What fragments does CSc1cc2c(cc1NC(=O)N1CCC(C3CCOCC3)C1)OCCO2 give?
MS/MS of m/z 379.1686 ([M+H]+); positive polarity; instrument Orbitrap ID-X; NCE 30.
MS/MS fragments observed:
'93.070' '4.3';
'95.085' '4.9';
'119.085' '3.4';
'121.101' '3.5';
'137.096' '2.6';
'152.107' '5.9';
'154.122' '4.5';
'156.138' '24.1';
'164.107' '5.9';
'182.117' '100.0';
'209.014' '2.2';
'224.037' '10.6'
